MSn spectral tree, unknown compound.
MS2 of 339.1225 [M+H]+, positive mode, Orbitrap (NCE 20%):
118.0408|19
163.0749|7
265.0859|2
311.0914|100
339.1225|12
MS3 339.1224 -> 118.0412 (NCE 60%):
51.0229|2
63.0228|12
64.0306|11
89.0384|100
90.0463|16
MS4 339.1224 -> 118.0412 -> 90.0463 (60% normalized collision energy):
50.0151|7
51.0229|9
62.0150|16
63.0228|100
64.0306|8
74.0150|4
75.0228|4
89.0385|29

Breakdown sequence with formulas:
C20H19O5+ -(C12H13O4)-> C8H6O+ -(CO)-> C7H6+
1. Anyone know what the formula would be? C20H18O5
2. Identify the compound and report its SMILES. CCOC(=O)c1ccc(COc2ccc3c(C)cc(=O)oc3c2)cc1
